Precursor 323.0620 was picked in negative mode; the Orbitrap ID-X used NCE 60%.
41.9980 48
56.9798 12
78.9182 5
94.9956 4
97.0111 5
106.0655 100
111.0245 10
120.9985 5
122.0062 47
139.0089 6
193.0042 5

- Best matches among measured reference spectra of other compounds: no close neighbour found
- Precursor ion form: [M-H]-
- Anyone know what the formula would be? C15H17ClN2O2S
- MS2 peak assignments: 122.0062 C6H4NS-, 120.9985 C6H3NS-, 106.0655 C7H8N-, 97.0111 C5H5S-, 41.9980 CNO-
- Telltale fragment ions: 41.9980 = cyanate
- Report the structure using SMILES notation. COC(CNC(=O)Nc1ccccc1C)c1ccc(Cl)s1
